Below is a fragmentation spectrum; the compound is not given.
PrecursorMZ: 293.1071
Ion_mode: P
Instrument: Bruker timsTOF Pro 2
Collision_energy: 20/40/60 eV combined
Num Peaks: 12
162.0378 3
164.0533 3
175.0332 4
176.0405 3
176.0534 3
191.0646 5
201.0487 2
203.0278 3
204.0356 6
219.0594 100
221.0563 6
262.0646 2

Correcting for [M+H]+, the parent compound comes out at 293.1071 - 1.0073 = 292.0998 Da.
Taking C13H16N4O2S from the 40 candidates at 10 ppm (+1.5 ppm error, RDBE 8).
Diagnostic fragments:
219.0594 C11H11N2OS+, loss of C2H6N2O
204.0356 C10H8N2OS+, loss of C3H9N2O
191.0646 C10H11N2S+, loss of C3H6N2O2
175.0332 C9H7N2S+, loss of C4H10N2O2
164.0533 C9H10NS+, loss of C4H7N3O2
Cleaved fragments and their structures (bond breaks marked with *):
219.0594 *C(=O)C(C)Sc1nc(C)cc(C)c1C#N
191.0646 *C(C)Sc1nc(C)cc(C)c1C#N
164.0533 *c1c(C)cc(C)nc1SC(*)C
The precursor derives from 1-{2-[(3-cyano-4,6-dimethylpyridin-2-yl)sulfanyl]propanoyl}-3-methylurea (C13H16N4O2S), SMILES CNC(=O)NC(=O)C(C)Sc1nc(C)cc(C)c1C#N.
